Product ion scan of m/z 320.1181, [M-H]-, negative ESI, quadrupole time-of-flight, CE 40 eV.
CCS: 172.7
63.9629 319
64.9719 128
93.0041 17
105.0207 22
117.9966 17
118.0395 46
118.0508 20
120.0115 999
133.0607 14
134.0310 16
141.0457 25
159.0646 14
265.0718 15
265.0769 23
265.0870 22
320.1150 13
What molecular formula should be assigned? C14H19N5O2S. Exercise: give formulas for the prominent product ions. 120.0115 C3H6NO2S-, 118.0395 C6H4N3-, 64.9719 HO2S-, 63.9629 O2S-. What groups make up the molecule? tertiary amine; sulfonamide; pyrrolidine; imidazole. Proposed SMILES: O=S(=O)(NC1CC1)C1CCN(Cc2cnc3cnccn23)C1.
